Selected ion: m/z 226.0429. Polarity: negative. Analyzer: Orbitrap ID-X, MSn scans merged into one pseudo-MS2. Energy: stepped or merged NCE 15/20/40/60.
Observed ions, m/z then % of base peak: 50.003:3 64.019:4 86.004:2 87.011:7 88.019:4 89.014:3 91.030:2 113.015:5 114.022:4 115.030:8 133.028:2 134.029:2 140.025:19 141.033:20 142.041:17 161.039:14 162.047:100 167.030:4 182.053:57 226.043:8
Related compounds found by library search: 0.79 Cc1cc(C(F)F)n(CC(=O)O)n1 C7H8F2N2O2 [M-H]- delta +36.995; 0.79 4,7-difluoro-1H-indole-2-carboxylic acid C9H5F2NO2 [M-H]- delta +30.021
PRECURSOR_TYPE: [M-H]-
Which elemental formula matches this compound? C9H7F2N3O2
Can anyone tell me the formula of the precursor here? C9H6F2N3O2-
Losses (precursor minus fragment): CO2 (carbon dioxide) to 182.053
Degrees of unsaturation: 7
Detected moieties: carboxylic acid; pyridine; pyrazole
Elucidated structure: Cn1ncc2nc(C(F)F)c(C(=O)O)cc21
